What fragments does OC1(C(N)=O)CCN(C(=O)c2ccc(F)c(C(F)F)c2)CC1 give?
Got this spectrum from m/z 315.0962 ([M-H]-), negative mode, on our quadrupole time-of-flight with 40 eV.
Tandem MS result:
145.027   42 "C7H4F3-"; 176.052   4; 180.027   4 "C9H4F2NO-"; 181.049   3; 188.033   100 "C8H5F3NO-"; 230.062   8 "C13H9FNO2-"; 250.070   6; 270.075   4 "C13H11F3NO2-"
